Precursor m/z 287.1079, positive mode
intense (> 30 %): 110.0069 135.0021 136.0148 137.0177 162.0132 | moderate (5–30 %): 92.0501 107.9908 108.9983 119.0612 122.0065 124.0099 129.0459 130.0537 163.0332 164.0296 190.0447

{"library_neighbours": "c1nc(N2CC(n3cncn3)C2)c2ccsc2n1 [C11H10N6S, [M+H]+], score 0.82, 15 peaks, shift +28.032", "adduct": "[M+H]+", "candidate_formulas": "C11H23ClO4S (+0.2 ppm), C13H14N6S (+2.0 ppm), C9H20ClFN4OS (-8.4 ppm); 40 CHNOPSFCl formulas within 10 ppm", "formula": "C13H14N6S", "precursor_ion": "C13H15N6S+", "fragments": "164.0296 C7H6N3S+, 163.0332 C8H7N2S+, 162.0132 C7H4N3S+, 137.0177 C6H5N2S+, 135.0021 C6H3N2S+", "rdbe": "10", "name": "3,5-dimethyl-1-(1-{thieno[2,3-d]pyrimidin-4-yl}azetidin-3-yl)-1H-1,2,4-triazole", "smiles": "n1cnc2sccc2c1N1CC(n2nc(C)nc2C)C1", "instrument": "Bruker timsTOF Pro 2", "collision_energy": "60 eV", "ccs": "168.4"}
